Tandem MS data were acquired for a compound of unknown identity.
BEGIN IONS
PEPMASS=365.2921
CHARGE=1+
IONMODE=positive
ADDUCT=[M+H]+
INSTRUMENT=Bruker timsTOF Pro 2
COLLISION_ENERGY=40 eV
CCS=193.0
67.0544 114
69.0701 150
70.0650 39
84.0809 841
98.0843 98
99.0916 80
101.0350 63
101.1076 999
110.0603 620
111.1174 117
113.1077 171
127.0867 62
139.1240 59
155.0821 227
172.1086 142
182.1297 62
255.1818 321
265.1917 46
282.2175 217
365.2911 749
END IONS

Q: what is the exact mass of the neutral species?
364.2838
Calculated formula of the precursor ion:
C20H37N4O2+
For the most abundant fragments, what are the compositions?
282.2175 C15H28N3O2+; 255.1818 C12H23N4O2+; 155.0821 C7H11N2O2+; 113.1077 C6H13N2+; 110.0603 C6H8NO+; 101.1076 C5H13N2+; 84.0809 C5H10N+; 69.0701 C5H9+
Assign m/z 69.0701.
C5H9+
To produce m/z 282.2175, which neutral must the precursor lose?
C5H9N
Do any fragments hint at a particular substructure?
84.0809 = tetrahydropyridinium (piperidine type)
Provide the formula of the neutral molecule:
C20H36N4O2
Double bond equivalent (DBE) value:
5
Which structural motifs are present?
amide; tertiary amine; piperidine; piperazine
Best-matching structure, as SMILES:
CC1CCCC(NC(=O)C(=O)N2CCC(N3CCN(C)CC3)CC2)CC1
